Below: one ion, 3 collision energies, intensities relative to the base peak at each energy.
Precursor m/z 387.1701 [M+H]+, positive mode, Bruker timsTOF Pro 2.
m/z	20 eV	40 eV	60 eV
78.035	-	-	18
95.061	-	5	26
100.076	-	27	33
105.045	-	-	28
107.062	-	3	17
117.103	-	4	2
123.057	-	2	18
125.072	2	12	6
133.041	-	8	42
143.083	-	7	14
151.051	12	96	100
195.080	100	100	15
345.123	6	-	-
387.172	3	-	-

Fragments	151.051 C7H7N2O2+, 143.083 C6H11N2O2+, 133.041 C7H5N2O+, 125.072 C6H9N2O+, 123.057 C6H7N2O+, 107.062 C6H7N2+, 105.045 C6H5N2+, 100.076 C5H10NO+
Formula	C16H26N4O5S
Smiles	Cc1cnc(OC(C)C)c(NC(=O)N2CCOCC2CNS(C)(=O)=O)c1
